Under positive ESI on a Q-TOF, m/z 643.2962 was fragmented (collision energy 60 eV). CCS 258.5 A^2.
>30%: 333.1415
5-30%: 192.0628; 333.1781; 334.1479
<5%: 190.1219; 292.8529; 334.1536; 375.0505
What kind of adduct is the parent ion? [2M+Na]+
Neutral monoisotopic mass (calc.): 310.1529
Molecular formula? C15H22N2O5
Predicted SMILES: CC(C)(C)c1cc(C(=O)NC(C(=O)O)C2CCCOC2)no1
